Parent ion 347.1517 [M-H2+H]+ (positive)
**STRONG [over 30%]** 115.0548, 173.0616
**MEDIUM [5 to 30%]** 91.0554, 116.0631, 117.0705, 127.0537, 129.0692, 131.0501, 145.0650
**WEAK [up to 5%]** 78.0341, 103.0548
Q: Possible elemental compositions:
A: C9H23ClF2N8O2 (+0.1 ppm), C11H22FN8O2P (+3.8 ppm), C20H20N4O2 (+4.2 ppm); 58 CHNOPSFCl formulas within 10 ppm
Q: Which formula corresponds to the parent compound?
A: C20H20N4O2
Q: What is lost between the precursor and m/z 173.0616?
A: C9H10N4
Q: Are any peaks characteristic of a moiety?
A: 91.0554 = benzyl/tropylium
Q: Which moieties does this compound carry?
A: amide, benzene ring, pyridine, pyrazole
Q: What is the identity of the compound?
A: 2-(3,4-dihydro-1H-2-benzopyran-1-yl)-N-[3-methyl-1-(pyridin-2-yl)-1H-pyrazol-5-yl]acetamide
Q: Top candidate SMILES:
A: Cc1cc(NC(=O)CC2OCCc3ccccc32)n(-c2ccccn2)n1
Q: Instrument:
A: Bruker timsTOF Pro 2
Q: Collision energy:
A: 60 eV
